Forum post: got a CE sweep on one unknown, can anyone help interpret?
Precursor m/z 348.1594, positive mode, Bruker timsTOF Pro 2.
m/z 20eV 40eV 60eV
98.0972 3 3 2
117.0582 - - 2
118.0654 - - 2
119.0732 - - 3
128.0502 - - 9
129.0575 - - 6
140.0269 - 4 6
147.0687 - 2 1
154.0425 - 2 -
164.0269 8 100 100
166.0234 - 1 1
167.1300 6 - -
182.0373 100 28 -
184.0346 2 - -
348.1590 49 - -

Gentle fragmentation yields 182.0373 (C9H9ClNO+) as the main ion, while stronger fragmentation makes 164.0269 (C9H7ClN+) the main ion.
1. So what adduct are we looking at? [M+H]+
2. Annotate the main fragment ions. 182.0373 C9H9ClNO+, 164.0269 C9H7ClN+
3. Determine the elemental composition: C17H22ClN5O
4. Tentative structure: CCNc1ccc(Cl)cc1C(=O)N1CCC(Cn2ccnn2)CC1
5. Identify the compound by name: 4-chloro-N-ethyl-2-{4-[(1H-1,2,3-triazol-1-yl)methyl]piperidine-1-carbonyl}aniline
